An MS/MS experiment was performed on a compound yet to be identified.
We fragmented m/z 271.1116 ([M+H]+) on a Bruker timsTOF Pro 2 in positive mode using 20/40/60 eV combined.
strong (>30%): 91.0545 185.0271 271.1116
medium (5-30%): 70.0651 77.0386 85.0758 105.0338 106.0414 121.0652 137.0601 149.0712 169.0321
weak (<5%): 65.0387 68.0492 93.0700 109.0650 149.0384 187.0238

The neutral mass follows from [M+H]+ as 271.1116 - 1.0073 = 270.1043 Da.
27 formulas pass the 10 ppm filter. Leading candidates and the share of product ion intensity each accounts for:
C10H12F2N6O +1.0 ppm, 91%
C12H18N2O3S +1.9 ppm, 97%
C17H15FO2 -4.8 ppm, 63%
C14H19ClO3 +7.6 ppm, 63%
C13H19O4P +8.2 ppm, 63%
Best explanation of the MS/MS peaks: C12H18N2O3S (+1.9 ppm, RDBE 5).
So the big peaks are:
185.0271 C8H9O3S+, loss of C4H10N2
169.0321 C8H9O2S+, loss of C4H10N2O
121.0652 C8H9O+, loss of C4H10N2O2S
91.0545 C7H7+, loss of C5H12N2O3S
77.0386 C6H5+, loss of C6H14N2O3S; phenyl
Each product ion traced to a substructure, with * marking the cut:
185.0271 *S(=O)(=O)c1ccc(OC)c(C)c1
121.0652 *c1ccc(OC)c(C)c1
91.0545 *c1ccc(*)c(C)c1
Our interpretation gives 4-methoxy-3-methyl-N-(pyrrolidin-3-yl)benzene-1-sulfonamide (C12H18N2O3S): N(C1CCNC1)S(=O)(=O)c1ccc(OC)c(C)c1
